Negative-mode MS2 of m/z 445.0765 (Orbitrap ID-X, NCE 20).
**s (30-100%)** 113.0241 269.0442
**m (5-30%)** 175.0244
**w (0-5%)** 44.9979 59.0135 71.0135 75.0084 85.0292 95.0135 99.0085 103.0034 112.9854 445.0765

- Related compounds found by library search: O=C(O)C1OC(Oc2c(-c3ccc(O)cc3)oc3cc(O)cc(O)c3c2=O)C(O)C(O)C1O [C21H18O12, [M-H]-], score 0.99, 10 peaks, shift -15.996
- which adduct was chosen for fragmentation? [M-H]-
- What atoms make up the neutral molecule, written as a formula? C21H18O11
- Elucidated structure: O=C(O)C1OC(Oc2cc3oc(-c4ccccc4)cc(=O)c3c(O)c2O)C(O)C(O)C1O
- So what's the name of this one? Baicalin
- Natural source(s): Scutellaria baicalensis, Scutellaria lateriflora, Scutellaria barbata, among others
